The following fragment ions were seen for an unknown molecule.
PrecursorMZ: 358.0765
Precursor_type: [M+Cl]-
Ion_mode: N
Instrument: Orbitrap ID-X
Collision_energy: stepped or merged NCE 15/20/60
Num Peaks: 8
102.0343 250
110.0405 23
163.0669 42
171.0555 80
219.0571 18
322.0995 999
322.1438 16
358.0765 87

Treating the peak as [M+Cl]- leaves a neutral of 358.0765 - 34.9694 = 323.1071 Da.
Of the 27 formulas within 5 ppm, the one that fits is C18H14FN3O2 (+0.3 ppm, RDBE 13).
Candidate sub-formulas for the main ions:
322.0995 C18H13FN3O2-, loss of hydrogen chloride (ClH)
171.0555 C10H7N2O-, loss of C8H7ClFNO
163.0669 C9H8FN2-, loss of C9H6ClNO2
102.0343 C7H4N-, loss of C11H10ClFN2O2
Portions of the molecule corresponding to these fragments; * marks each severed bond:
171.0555 *CC(*)NC(=O)c1ccc(C#N)cc1
102.0343 *c1ccc(C#N)cc1
Final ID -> c1cc(C#N)ccc1C(=O)NC1CCN(c2ccc(F)cc2)C1=O | C18H14FN3O2
Caveat: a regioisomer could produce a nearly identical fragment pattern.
